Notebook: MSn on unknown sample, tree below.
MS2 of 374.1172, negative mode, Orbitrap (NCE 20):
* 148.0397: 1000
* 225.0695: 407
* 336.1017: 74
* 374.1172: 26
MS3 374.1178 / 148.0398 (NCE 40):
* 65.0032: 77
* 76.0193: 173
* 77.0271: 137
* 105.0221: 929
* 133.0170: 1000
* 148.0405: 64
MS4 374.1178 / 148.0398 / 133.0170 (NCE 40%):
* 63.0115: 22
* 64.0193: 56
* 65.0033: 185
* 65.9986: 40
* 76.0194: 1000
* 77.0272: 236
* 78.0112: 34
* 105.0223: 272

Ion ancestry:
C18H20N3O4S-, minus C10H14N2O2S gives C8H6NO2-, minus CH3 gives C7H3NO2-
{"adduct": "[M-H]-", "formula": "C18H21N3O4S", "smiles": "CCNS(=O)(=O)c1ccc2c(c1)N(C(=O)Cc1ccc(OC)cn1)CC2"}
